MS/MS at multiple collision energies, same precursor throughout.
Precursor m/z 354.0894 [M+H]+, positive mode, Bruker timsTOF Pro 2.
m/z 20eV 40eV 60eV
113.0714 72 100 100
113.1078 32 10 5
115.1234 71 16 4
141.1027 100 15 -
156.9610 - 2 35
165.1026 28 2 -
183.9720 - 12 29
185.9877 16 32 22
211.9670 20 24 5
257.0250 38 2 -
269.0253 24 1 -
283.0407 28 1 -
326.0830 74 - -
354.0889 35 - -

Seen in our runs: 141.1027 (C7H13N2O+) tops the low-energy scan, 113.0714 (C5H9N2O+) tops the high-energy scan.
fragments: 141.1027 C7H13N2O+; 115.1234 C6H15N2+; 113.1078 C6H13N2+; 113.0714 C5H9N2O+
formula: C15H17Cl2N5O
smiles: CN1CCCN(C(=O)c2cnnn2-c2c(Cl)cccc2Cl)CC1
